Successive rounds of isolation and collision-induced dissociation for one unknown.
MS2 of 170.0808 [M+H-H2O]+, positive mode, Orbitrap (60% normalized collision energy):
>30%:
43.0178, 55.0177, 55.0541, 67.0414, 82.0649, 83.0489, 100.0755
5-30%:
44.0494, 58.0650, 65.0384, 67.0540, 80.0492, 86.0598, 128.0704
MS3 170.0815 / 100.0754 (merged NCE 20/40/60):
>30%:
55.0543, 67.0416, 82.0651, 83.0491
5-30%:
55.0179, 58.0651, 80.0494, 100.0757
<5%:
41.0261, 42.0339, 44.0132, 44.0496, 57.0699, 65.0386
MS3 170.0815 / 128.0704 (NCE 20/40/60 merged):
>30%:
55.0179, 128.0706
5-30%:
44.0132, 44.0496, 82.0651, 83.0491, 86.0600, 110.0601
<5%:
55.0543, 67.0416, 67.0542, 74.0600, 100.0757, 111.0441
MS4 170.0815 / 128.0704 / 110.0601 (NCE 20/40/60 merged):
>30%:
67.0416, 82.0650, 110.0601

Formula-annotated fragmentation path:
C8H12NO3+, minus C3H2O2 gives C5H10NO+
C8H12NO3+, minus C2H2O gives C6H10NO2+, minus H2O gives C6H8NO+
Question: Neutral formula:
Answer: C8H13NO4
Question: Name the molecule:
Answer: Alaremycin 2
Question: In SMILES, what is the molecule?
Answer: CC(=O)NC(C)C(=O)CCC(=O)O
